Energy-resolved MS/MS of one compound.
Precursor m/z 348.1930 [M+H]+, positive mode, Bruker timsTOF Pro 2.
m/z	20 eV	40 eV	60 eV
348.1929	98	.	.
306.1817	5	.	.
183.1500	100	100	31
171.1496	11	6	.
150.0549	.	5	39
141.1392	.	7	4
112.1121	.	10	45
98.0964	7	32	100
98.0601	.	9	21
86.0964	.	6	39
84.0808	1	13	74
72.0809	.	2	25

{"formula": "C18H25N3O4", "smiles": "CC(C(=O)Nc1ccc2c(c1)OCO2)N1CCCCCNC(=O)CC1"}
